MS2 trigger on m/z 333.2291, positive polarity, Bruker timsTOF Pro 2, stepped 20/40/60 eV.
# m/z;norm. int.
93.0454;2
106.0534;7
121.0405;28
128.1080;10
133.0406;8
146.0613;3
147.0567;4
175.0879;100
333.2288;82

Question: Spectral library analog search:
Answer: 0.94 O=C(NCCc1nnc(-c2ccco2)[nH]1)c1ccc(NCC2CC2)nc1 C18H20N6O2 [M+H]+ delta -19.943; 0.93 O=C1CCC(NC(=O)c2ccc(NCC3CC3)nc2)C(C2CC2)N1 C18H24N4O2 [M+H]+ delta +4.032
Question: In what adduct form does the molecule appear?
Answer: [M+H]+
Question: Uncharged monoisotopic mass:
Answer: 332.2212
Question: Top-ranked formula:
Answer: C18H28N4O2
Question: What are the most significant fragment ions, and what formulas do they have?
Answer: 175.0879 C10H11N2O+; 128.1080 C7H14NO+; 121.0405 C6H5N2O+
Question: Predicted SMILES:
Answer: COC1CC(CN(C)C(=O)c2ccc(NCC3CC3)nc2)N(C)C1
